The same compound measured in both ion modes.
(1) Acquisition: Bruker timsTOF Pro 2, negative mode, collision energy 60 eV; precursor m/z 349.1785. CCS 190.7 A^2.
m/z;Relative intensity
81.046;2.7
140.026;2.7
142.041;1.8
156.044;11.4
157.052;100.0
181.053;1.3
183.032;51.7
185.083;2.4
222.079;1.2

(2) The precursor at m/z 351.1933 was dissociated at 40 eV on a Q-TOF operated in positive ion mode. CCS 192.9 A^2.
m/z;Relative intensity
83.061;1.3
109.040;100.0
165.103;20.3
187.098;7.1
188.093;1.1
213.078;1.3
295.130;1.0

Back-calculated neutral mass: 350.1858 from 349.1785 as [M-H]-, 350.1860 from 351.1933 as [M+H]+.
Formula: C19H22N6O
Fragments: from the [M+H]+ precursor, 187.098 C10H11N4+, 165.103 C9H13N2O+, 109.040 C5H5N2O+
Smiles: CCn1c(NC(=O)c2cc(C)n(C(C)CC)n2)nc2cc(C#N)ccc21
Name: 1-(butan-2-yl)-N-(5-cyano-1-ethyl-1H-1,3-benzodiazol-2-yl)-5-methyl-1H-pyrazole-3-carboxamide
